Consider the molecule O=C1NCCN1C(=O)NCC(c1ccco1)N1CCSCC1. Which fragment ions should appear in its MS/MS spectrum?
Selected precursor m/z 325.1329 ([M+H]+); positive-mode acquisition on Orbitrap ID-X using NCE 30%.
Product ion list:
m/z: 87.0548 109.0756 110.0596 136.0390 139.0389 194.0924 222.0873
Rel. Int.: 54 7 13 39 3 9 100
ann: [C3H7N2O+] [C6H9N2+] [C6H8NO+] [C7H6NO2+] - [C9H12N3O2+] [C10H12N3O3+]
